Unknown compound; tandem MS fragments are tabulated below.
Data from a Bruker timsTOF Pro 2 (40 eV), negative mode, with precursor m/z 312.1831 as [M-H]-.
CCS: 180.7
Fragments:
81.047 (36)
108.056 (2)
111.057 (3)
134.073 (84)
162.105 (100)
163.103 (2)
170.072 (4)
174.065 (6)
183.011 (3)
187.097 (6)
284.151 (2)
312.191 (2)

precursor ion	C17H22N5O-
fragments	162.105 C9H12N3-, 134.073 C7H8N3-, 81.047 C4H5N2-
formula	C17H23N5O
groups	pyrazole, pyrimidine
smiles	Cc1cc(NC2CCOC2c2ccnn2C)nc(C2CCC2)n1
name	2-cyclobutyl-6-methyl-N-[(2S,3S)-2-(1-methyl-1H-pyrazol-5-yl)oxolan-3-yl]pyrimidin-4-amine
